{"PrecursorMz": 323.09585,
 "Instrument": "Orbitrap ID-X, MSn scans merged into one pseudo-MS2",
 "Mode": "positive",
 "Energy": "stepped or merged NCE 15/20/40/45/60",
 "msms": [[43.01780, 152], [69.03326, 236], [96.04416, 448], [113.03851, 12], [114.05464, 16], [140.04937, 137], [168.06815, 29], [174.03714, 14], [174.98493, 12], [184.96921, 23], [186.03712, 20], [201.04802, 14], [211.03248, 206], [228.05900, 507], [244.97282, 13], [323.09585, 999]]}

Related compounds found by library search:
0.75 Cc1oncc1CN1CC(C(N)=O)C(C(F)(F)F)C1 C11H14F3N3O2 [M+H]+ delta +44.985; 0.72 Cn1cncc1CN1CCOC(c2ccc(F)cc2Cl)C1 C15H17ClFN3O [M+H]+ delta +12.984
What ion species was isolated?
[M+H]+
Give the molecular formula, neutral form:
C17H14N4OS
MS2 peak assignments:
228.05900 C12H10N3S+, 211.03248 C12H7N2S+, 96.04416 C5H6NO+
Any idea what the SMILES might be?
Cc1ocnc1CNc1ncnc2sc(-c3ccccc3)cc12
